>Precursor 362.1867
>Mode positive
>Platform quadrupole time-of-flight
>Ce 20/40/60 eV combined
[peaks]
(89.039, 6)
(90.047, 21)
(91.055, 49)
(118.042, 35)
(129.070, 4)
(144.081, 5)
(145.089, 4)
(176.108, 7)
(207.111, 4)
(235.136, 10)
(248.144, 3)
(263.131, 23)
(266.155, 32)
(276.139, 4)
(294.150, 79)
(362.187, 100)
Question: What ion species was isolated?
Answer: [M+H]+
Question: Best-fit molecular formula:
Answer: C22H23N3O2
Question: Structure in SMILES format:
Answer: C(c1ccc(C(=O)N2CCC(CO)(c3ccccc3)C2)cc1)n1ccnc1
Question: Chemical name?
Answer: (1-{4-[(1H-imidazol-1-yl)methyl]benzoyl}-3-phenylpyrrolidin-3-yl)methanol
